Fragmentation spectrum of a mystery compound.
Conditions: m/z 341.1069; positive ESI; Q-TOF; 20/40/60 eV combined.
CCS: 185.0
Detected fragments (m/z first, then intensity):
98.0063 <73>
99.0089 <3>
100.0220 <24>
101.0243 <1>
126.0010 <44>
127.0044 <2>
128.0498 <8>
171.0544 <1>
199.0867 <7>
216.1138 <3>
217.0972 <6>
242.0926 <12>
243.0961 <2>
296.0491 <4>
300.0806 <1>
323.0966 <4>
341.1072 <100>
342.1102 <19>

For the [M+H]+ case the neutral comes to 341.1069 - 1.0073 = 340.0996 Da.
Note: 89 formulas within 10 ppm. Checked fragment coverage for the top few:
C17H16N4O2S +0.7 ppm, 87%
C9H20N6O4S2 +2.6 ppm, 84%
C14H17FN4O3S -2.7 ppm, 85%
In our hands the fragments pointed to C17H16N4O2S: +0.7 ppm, RDBE 12.
Major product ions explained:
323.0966 C17H15N4OS+, loss of water (H2O)
296.0491 C15H10N3O2S+, loss of dimethylamine or ethylamine (C2H7N)
242.0926 C13H12N3O2+, loss of C4H5NS
199.0867 C12H11N2O+, loss of C5H6N2OS
128.0498 C9H6N+, loss of C8H11N3O2S
126.0010 C5H4NOS+, loss of C12H13N3O
100.0220 C4H6NS+, loss of C13H11N3O2
98.0063 C4H4NS+, loss of C13H13N3O2
Here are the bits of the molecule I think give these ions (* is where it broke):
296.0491 *C(=O)c1cc(NC(=O)c2cnc(C)s2)nc2ccccc12
242.0926 *C(=O)Nc1cc(C(=O)NCC)c2ccccc2n1
199.0867 *c1cc(C(=O)NCC)c2ccccc2n1
128.0498 *c1cc(*)c2ccccc2n1
Answer: N-ethyl-2-(2-methyl-1,3-thiazole-5-amido)quinoline-4-carboxamide; C17H16N4O2S; O=C(NCC)c1cc(NC(=O)c2cnc(C)s2)nc2ccccc12
